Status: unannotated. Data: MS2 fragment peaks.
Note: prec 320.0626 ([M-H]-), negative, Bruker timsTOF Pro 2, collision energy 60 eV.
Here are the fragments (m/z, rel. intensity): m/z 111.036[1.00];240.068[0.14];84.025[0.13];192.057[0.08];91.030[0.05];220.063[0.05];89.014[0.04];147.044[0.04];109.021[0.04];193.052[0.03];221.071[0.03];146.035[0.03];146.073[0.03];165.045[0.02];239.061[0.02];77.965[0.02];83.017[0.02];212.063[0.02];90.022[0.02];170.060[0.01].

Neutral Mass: 321.0696
Formula: C13H12FN5O2S
Rdbe: 10
Groups: aniline nitrogen; sulfonamide; pyridine; pyrazole; aryl fluoride
Smiles: Cc1nn(C)c2ncc(S(=O)(=O)Nc3ccc(F)cn3)cc12
Name: N-(5-fluoropyridin-2-yl)-1,3-dimethyl-1H-pyrazolo[3,4-b]pyridine-5-sulfonamide
